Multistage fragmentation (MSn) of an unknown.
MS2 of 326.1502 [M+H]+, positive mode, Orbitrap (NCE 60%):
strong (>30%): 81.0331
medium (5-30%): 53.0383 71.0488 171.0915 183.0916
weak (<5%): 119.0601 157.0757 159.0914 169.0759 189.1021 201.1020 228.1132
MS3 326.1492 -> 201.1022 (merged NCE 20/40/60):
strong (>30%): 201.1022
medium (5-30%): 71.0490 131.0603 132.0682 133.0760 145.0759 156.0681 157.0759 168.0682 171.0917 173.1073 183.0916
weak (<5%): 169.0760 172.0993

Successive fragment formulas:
C18H20N3O3+ -(C6H7NO2)-> C12H13N2O+
1. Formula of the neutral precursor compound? C18H19N3O3
2. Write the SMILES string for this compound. O=C(Cn1c(C2CCCO2)nc2ccccc21)NCc1ccco1
